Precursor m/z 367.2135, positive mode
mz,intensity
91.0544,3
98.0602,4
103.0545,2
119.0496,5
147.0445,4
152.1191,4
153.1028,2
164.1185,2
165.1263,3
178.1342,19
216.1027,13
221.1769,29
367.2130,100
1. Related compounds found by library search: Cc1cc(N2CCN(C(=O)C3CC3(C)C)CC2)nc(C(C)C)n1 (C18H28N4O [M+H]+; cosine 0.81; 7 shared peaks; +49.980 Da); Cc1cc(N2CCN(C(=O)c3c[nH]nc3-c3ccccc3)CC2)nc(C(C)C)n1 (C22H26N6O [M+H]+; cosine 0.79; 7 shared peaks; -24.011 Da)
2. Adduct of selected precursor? [M+H]+
3. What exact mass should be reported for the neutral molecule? 366.2056
4. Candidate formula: C21H26N4O2
5. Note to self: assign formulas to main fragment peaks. 221.1769 C12H21N4+, 216.1027 C13H14NO2+, 178.1342 C10H16N3+
6. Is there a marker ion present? 91.0544 = benzyl/tropylium
7. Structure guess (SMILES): Cc1cc(N2CCN(C(=O)C3Cc4ccccc4O3)CC2)nc(C(C)C)n1
8. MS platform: Bruker timsTOF Pro 2
9. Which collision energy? 40 eV
10. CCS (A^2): 192.4
